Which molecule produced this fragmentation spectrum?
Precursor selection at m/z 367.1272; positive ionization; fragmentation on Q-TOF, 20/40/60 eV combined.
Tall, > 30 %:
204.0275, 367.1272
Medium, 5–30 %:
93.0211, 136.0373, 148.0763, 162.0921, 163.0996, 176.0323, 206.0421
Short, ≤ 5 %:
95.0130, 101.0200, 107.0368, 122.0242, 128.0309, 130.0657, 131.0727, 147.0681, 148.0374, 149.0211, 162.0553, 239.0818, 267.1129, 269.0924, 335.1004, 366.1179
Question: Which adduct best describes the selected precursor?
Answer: [M+H]+
Question: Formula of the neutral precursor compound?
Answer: C18H17F3N2O3
Question: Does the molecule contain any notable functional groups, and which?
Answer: amide, methoxy, benzene ring, pyridine, trifluoromethyl
Question: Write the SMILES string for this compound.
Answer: c1c(OC)ccc2c1CCCN2C(=O)c1ccc(OCC(F)(F)F)nc1
